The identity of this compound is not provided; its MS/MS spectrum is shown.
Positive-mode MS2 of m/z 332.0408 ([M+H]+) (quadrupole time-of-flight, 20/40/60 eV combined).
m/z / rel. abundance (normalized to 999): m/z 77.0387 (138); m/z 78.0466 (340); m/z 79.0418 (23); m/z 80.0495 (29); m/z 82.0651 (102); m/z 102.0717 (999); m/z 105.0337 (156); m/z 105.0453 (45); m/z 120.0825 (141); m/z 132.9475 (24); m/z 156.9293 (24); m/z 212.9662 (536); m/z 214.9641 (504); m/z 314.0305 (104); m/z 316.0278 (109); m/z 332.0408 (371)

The [M+H]+ assignment implies a neutral mass of 332.0408 - 1.0073 = 331.0335 Da.
Elemental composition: C12H15BrFN3O2, +1.1 ppm, RDBE 6.
Which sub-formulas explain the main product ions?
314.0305 C12H14BrFN3O+, loss of water (H2O)
212.9662 C7H6BrN2O+, loss of C5H10FNO
120.0825 C5H11FNO+, loss of C7H5BrN2O
102.0717 C5H9FN+, loss of C7H7BrN2O2
82.0651 C5H8N+, loss of C7H8BrFN2O2
Bond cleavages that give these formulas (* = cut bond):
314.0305 *CC1CC(F)CN1C(=O)c1[nH]nc(C2CC2)c1Br
212.9662 *C(=O)c1[nH]nc(C2CC2)c1Br
120.0825 *N1CC(F)CC1CO
102.0717 *CC1CC(F)CN1*
Here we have [(2S,4S)-1-(4-bromo-3-cyclopropyl-1H-pyrazole-5-carbonyl)-4-fluoropyrrolidin-2-yl]methanol, C12H15BrFN3O2, whose SMILES is O=C(c1[nH]nc(C2CC2)c1Br)N1CC(F)CC1CO.
